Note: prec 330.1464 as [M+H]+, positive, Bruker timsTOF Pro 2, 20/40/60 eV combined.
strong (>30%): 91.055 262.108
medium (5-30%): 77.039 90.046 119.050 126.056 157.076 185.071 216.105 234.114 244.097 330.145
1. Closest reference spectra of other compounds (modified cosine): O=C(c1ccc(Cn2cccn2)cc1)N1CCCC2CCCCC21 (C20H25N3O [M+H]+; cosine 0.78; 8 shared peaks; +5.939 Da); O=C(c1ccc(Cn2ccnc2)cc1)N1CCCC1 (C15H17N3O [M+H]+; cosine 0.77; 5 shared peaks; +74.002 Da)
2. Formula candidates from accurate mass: C9H24ClN7O2S (-2.9 ppm), C17H19N3O4 (+4.8 ppm), C13H21FN5O2P (-7.8 ppm), C11H28N3O2PS2 (+9.3 ppm); 45 CHNOPSFCl formulas within 10 ppm
3. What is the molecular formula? C17H19N3O4
4. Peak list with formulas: 262.108 C14H16NO4+, 234.114 C13H16NO3+, 185.071 C11H9N2O+, 157.076 C10H9N2+, 91.055 C7H7+
5. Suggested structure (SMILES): c1(Cn2cccn2)ccc(C(=O)N2CCC(O)(C(=O)O)CC2)cc1
6. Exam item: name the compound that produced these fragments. 4-hydroxy-1-{4-[(1H-pyrazol-1-yl)methyl]benzoyl}piperidine-4-carboxylic acid
